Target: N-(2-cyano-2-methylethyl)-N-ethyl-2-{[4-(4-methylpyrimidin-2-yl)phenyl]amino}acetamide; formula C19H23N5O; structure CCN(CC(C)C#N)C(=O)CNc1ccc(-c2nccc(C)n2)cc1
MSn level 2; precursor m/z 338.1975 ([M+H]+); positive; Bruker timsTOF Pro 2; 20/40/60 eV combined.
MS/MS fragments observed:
dominant, 30-100% | 198.1032; 338.1986
intermediate, 5-30% | 170.0829; 171.0915; 169.0765
minor, 0-5% | 182.0829; 197.0951; 183.0808
CCS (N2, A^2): 182.3
